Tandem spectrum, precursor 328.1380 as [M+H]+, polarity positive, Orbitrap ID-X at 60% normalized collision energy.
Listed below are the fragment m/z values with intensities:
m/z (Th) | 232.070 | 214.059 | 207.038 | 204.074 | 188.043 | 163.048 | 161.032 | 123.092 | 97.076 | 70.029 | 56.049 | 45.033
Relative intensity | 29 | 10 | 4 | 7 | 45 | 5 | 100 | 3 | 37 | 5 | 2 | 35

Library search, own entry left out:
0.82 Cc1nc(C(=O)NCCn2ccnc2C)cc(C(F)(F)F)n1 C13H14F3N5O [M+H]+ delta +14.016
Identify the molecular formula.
C14H16F3N5O
Proposed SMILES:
Cc1cc(C)n(CCNC(=O)c2cc(C(F)(F)F)nc(C)n2)n1
